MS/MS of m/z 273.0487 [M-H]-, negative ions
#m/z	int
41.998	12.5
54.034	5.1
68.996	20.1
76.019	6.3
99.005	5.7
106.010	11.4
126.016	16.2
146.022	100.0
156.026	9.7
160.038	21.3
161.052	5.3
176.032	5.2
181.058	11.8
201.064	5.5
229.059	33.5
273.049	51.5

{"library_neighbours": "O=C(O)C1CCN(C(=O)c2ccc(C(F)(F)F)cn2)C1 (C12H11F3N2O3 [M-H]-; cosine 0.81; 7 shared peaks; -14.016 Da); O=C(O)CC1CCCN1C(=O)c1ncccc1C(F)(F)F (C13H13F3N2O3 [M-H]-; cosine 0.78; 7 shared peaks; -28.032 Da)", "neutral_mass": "274.0565", "formula": "C11H9F3N2O3", "fragments": "229.059 C10H8F3N2O-, 181.058 C9H7F2N2-, 156.026 C7H4F2NO-, 146.022 C6H3F3N-, 126.016 C6H2F2N-, 106.010 C6HFN-, 68.996 CF3-, 41.998 CNO-", "neutral_losses": "CO2 (carbon dioxide) to 229.059", "smiles": "O=C(NC1(C(=O)O)CC1)c1ccc(C(F)(F)F)cn1", "name": "1-[5-(trifluoromethyl)pyridine-2-amido]cyclopropane-1-carboxylic acid", "instrument": "Orbitrap ID-X, MSn scans merged into one pseudo-MS2", "collision_energy": "merged NCE 20/30/40/60"}
